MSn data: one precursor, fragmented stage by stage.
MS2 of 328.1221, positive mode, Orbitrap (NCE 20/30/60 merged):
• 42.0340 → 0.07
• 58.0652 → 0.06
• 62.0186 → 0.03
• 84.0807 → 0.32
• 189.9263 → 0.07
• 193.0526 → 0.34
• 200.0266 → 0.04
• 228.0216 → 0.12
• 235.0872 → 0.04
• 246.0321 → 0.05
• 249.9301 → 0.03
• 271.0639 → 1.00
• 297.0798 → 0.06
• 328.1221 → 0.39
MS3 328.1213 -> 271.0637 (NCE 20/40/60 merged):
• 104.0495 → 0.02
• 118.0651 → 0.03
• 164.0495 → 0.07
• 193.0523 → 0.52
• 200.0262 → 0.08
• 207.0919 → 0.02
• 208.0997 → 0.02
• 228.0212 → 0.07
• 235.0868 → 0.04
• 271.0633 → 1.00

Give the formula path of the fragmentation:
C18H19ClN3O+ -(C3H7N)-> C15H12ClN2O+
1. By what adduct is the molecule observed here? [M+H]+
2. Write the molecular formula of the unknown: C18H18ClN3O
3. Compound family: Benzoxazepines / Dibenzoxazepines
4. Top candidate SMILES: CN1CCN(C2=Nc3ccccc3Oc3ccc(Cl)cc32)CC1
5. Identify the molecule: loxapine
